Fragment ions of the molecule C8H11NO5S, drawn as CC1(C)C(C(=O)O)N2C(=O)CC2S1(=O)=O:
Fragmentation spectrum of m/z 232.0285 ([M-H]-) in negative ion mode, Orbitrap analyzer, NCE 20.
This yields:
small peaks (<5%): 90.986
mid-size peaks (5-30%): 43.019,63.962,96.082,41.003,232.028
big peaks (>30%): 140.072,188.039,160.038
